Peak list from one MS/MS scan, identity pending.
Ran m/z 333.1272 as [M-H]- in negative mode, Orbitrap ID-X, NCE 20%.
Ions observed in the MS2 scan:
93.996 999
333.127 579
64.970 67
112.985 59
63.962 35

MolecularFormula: C17H22N2O3S. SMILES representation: CNS(=O)(=O)C1CCN(C(=O)c2ccc3c(c2)CCC=C3)CC1.
